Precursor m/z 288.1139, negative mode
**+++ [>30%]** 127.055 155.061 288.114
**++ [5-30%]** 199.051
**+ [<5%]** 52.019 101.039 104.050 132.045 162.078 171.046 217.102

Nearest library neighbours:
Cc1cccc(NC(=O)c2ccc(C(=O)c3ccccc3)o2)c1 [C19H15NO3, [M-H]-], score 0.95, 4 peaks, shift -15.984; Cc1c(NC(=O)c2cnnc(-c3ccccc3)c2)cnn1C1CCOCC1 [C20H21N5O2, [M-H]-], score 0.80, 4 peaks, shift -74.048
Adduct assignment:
[M-H]-
Formulas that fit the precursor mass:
C18H15N3O (-1.2 ppm), C8H21F2N5S2 (+1.8 ppm), C8H21FN3O5P (+3.1 ppm), C7H17F2N5O5 (+4.8 ppm); 13 CHNOPSFCl formulas within 5 ppm
Give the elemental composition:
C18H15N3O
Elemental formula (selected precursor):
C18H14N3O-
Note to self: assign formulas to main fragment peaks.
155.061 C10H7N2-; 104.050 C7H6N-
Candidate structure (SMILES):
c1cccc(-c2cc(C(=O)NCc3ccccc3)cnn2)c1
MS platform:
Orbitrap ID-X
CE:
stepped or merged NCE 20/30/60
